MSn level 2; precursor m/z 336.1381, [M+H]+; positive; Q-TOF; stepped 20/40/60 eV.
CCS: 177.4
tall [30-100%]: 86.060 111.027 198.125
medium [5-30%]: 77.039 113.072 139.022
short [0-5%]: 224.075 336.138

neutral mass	335.1304
formula	C16H21N3O3S
precursor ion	C16H22N3O3S+
name	1-{3-[5-(propan-2-yl)-1,3,4-oxadiazol-2-yl]morpholin-4-yl}-2-(thiophen-2-yl)propan-1-one
smiles	CC(C)c1nnc(C2COCCN2C(=O)C(C)c2cccs2)o1
